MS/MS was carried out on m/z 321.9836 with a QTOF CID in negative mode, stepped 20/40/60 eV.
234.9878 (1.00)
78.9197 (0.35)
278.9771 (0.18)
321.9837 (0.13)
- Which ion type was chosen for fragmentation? [M-H]-
- Exact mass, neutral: 322.9906
- So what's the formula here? C12H10BrN3O3
- Marker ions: 78.9197 = bromide
- Degrees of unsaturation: 9
- Molecular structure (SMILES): Cn1cc(C(=O)Nc2cccc(Br)c2)c(=O)[nH]c1=O
